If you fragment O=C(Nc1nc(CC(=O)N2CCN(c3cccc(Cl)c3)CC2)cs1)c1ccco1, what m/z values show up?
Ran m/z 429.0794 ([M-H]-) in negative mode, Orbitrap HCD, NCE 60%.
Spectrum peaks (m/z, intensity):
big peaks, >30%	135.0192
mid-size peaks, 5-30%	67.0184 [C4H3O-], 137.9886, 164.9757 [C6HN2O2S-], 233.0018
small peaks, <5%	57.9751, 195.0686 [C10H12ClN2-], 205.0067
